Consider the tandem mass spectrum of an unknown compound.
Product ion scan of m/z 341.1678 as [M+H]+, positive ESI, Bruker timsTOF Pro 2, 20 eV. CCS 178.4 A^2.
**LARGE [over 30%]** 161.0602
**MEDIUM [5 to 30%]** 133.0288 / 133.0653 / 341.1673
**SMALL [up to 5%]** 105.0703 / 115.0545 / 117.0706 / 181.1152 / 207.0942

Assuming [M+H]+, what neutral mass results? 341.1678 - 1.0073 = 340.1605 Da.
Of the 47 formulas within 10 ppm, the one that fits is C17H22F2N2O3 (+2.0 ppm, RDBE 7).
Main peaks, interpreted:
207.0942 C8H13F2N2O2+, loss of C9H10O
161.0602 C10H9O2+, loss of C7H14F2N2O
133.0653 C9H9O+, loss of C8H14F2N2O2
133.0288 C8H5O2+, loss of C9H18F2N2O
It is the C17H22F2N2O3 compound drawn as C=CCOc1ccccc1C(=O)N1CCN(CC(F)(F)CO)CC1.
